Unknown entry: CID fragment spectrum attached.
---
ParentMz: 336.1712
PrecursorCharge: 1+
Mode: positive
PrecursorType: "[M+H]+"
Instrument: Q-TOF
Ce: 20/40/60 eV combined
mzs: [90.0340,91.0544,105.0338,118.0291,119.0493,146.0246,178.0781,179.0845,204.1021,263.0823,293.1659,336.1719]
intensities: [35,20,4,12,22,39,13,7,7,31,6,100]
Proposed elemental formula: C20H21N3O2
Proposed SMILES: O=C(c1ccc(-c2nnc(-c3ccccc3C)o2)cc1)N(CC)CC
Best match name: N,N-diethyl-4-[5-(2-methylphenyl)-1,3,4-oxadiazol-2-yl]benzamide
